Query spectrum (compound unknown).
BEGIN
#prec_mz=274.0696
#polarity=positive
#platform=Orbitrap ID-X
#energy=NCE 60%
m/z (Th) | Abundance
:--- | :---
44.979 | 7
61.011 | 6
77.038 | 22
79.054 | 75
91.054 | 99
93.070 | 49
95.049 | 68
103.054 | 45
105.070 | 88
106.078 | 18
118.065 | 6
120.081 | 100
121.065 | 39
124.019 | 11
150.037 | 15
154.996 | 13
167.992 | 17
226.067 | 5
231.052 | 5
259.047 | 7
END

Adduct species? [M+H]+
Monoisotopic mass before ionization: 273.0624
m/z 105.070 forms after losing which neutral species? C7H4FNOS
Any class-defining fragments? 77.038 = phenyl
Identify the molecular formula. C15H12FNOS
Compound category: Organoheterocyclic compounds / Benzothiazoles
Identify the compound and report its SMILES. Cc1ccc(C)c(-n2sc3cc(F)ccc3c2=O)c1
